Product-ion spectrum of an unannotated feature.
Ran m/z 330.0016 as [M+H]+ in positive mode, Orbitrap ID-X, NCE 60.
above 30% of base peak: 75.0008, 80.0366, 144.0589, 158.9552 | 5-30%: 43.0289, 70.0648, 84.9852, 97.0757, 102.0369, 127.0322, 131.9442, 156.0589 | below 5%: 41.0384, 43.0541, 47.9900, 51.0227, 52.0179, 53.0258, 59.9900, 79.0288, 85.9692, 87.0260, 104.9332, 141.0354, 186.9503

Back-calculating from [M+H]+, 330.0016 - 1.0073 yields a neutral mass of 328.9943 Da.
The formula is C10H12BrN5OS (-0.8 ppm, RDBE 7).
Product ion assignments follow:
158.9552 C4H4BrN2+, loss of C6H9N3OS
156.0589 C6H10N3S+, loss of C4H3BrN2O
144.0589 C5H10N3S+, loss of C5H3BrN2O
127.0322 C5H7N2S+, loss of C5H6BrN3O
80.0366 C4H4N2+, loss of C6H9BrN3OS
Which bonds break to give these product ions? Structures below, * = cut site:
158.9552 *Cn1cc(Br)cn1
144.0589 *Nc1nnc(C(C)C)s1
127.0322 *c1nnc(C(C)C)s1
80.0366 *Cn1cc(*)cn1
Confirmed: CC(C)c1nnc(NC(=O)Cn2cc(Br)cn2)s1 (C10H12BrN5OS).
